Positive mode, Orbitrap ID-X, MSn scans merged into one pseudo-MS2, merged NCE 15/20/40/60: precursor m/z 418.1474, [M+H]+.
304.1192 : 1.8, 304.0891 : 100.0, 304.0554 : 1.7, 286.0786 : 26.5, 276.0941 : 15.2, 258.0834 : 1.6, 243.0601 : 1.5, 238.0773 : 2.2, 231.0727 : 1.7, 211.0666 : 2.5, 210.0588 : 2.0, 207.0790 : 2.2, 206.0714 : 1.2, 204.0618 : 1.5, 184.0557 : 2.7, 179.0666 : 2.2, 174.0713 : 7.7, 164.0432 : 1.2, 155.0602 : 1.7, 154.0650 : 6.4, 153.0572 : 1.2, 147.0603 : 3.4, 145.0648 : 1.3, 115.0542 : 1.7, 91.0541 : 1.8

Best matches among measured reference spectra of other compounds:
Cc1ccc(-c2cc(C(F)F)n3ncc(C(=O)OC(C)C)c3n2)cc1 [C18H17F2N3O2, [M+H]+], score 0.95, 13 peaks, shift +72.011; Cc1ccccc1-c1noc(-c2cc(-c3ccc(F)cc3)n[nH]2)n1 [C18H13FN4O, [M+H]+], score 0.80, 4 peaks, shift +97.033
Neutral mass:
417.1401
Neutral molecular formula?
C23H17F2N5O
Elemental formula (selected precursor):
C23H18F2N5O+
Translate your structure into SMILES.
Cc1ccc(-c2cc(C(F)F)n3ncc(C(=O)n4c(C)nc5ccccc54)c3n2)cc1
